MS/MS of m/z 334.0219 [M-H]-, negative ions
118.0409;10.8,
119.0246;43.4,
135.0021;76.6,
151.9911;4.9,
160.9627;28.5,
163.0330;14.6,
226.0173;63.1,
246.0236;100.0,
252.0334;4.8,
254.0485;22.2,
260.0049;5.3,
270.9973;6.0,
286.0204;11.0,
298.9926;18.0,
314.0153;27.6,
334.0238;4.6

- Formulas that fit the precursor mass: C15H11ClFN3OS (-1.1 ppm), C10H6ClF4N7 (-5.2 ppm), C8H18NO7PS2 (+8.8 ppm); 98 CHNOPSFCl formulas within 10 ppm
- Proposed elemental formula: C15H11ClFN3OS
- Assign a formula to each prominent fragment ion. 314.0153 C15H9ClN3OS-; 298.9926 C14H6ClN3OS-; 135.0021 C6H3N2S-
- Report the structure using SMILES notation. CC(Sc1cc(C#N)ccn1)C(=O)Nc1cc(Cl)ccc1F
- MS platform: Bruker timsTOF Pro 2
- CE: 20 eV
- CCS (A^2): 185.7
